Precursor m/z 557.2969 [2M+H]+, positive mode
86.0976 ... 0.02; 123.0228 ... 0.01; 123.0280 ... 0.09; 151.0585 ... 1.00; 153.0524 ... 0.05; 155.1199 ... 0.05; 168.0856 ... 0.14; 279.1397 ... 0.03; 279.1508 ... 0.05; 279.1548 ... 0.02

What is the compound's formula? C15H22N2OS. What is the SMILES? Cc1ccc(SCCNC(=O)NC2CCCC2)cc1. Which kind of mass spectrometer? Bruker timsTOF Pro 2. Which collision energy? 40 eV. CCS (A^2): 246.2.
